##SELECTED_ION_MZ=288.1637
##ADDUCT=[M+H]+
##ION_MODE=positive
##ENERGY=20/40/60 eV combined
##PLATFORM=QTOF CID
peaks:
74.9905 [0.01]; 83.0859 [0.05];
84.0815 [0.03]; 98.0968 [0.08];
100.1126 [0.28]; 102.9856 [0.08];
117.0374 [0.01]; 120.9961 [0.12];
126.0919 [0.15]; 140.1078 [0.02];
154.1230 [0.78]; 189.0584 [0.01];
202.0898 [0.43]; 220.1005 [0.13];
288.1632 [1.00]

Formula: C14H25NO3S
Groups: amide, piperidine
Name: 3-(cyclopentanesulfonyl)-1-(3-methylpiperidin-1-yl)propan-1-one
Smiles: CC1CCCN(C(=O)CCS(=O)(=O)C2CCCC2)C1
